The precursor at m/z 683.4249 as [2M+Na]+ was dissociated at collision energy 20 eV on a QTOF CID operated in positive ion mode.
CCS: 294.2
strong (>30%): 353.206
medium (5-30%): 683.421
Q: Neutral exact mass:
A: 330.2168
Q: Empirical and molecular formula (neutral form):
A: C17H26N6O
